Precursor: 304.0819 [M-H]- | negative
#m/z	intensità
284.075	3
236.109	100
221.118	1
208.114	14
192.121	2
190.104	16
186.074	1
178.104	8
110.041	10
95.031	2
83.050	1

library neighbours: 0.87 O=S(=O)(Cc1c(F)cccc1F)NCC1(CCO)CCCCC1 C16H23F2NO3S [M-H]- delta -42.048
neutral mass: 305.0897
candidate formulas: C13H17F2NO3S (-1.8 ppm), C9H20ClNO8 (+4.7 ppm), C12H16FNO7 (-6.2 ppm), C11H11N7O4 (+6.3 ppm); 49 CHNOPSFCl formulas within 10 ppm
formula: C13H17F2NO3S
smiles: O=S(=O)(Cc1c(F)cccc1F)NCC1(CCO)CC1
instrument: Bruker timsTOF Pro 2
collision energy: stepped 20/40/60 eV
ccs: 173.5
